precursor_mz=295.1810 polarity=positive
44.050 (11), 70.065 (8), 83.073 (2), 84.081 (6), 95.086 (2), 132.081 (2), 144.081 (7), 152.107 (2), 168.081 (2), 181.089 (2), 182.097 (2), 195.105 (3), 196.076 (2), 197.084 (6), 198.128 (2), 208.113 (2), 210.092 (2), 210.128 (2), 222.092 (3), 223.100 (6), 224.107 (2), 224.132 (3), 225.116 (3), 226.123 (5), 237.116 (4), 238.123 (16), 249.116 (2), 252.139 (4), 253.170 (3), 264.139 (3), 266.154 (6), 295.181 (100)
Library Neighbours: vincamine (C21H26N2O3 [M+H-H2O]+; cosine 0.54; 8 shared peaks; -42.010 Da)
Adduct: [M+H]+
Candidate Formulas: C19H22N2O (+1.7 ppm), C17H27O2P (-3.9 ppm), C11H26N4O3S (+3.9 ppm), C9H23FN8S (-4.5 ppm); 8 CHNOPSFCl formulas within 5 ppm
Formula: C19H22N2O
Precursor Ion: C19H23N2O+
Fragments: 238.123 C16H16NO+; 70.065 C4H8N+; 44.050 C2H6N+
Class: Eburnan-type alkaloids
Np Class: Alkaloids / Tryptophan alkaloids
Groups: tertiary amine; benzene ring; indole; piperidine
Smiles: CCC12CCCN3CCc4c(n(c5ccccc45)C(=O)C1)C32
Name: eburnamonine
Reported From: Kopsia griffithii, Kopsia pauciflora, Kopsia larutensis and others
Instrument: Orbitrap ID-X
Collision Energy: merged NCE 20/45/60
